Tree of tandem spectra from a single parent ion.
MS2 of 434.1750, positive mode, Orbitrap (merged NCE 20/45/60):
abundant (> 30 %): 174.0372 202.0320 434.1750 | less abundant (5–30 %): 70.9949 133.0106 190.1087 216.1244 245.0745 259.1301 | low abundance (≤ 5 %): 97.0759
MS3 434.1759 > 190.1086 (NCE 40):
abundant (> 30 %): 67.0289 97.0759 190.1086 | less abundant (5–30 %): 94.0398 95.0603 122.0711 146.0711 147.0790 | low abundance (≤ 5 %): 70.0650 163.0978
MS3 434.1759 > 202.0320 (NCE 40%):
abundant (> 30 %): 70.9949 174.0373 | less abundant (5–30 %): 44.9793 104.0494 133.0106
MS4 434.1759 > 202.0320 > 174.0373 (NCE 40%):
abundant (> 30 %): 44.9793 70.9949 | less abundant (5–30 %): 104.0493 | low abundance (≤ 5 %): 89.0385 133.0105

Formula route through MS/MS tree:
C22H24N7OS+ -(C13H12N2OS)-> C9H12N5+
C22H24N7OS+ -(C11H16N6)-> C11H8NOS+ -(CO)-> C10H8NS+
1. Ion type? [M+H]+
2. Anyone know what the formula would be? C22H23N7OS
3. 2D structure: Cc1cc(C)n(-c2cc(NCCNC(=O)c3sc(-c4ccccc4)nc3C)ncn2)n1
